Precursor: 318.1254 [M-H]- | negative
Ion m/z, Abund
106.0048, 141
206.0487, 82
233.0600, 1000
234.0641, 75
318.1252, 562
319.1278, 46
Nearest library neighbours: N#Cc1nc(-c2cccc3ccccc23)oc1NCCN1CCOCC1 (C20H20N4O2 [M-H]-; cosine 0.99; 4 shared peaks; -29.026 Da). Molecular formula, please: C19H17N3O2. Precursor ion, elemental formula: C19H16N3O2-. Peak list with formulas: 206.0487 C13H6N2O-; 106.0048 C4N3O-. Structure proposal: N#Cc1nc(-c2cccc3ccccc23)oc1NCC1CCCO1. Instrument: Bruker timsTOF Pro 2. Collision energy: stepped 20/40/60 eV. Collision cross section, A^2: 183.9.
